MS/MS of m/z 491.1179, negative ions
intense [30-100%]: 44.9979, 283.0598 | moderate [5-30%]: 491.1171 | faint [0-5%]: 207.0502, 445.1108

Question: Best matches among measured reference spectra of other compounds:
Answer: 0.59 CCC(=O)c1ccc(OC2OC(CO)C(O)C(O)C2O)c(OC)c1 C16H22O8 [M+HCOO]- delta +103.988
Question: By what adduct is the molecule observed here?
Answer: [M+HCOO]-
Question: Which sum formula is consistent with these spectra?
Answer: C22H22O10
Question: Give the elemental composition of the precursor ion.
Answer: C23H23O12-
Question: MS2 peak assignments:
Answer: 445.1108 C22H21O10-, 283.0598 C16H11O5-, 44.9979 CHO2-
Question: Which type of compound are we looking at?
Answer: Isoflavonoids / Furanoisoflavonoids
Question: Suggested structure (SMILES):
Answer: O(c1ccc2c(c1)OCC1c3cc4c(cc3OC21)OCO4)C1OC(CO)C(O)C(O)C1O
Question: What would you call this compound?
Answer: Trifolirhizin
Question: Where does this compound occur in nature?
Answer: Sophora flavescens, Trifolium pratense, Styphnolobium japonicum, Sophora alopecuroides, among others
Question: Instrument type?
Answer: Orbitrap ID-X
Question: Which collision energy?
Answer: 15% (normalized)
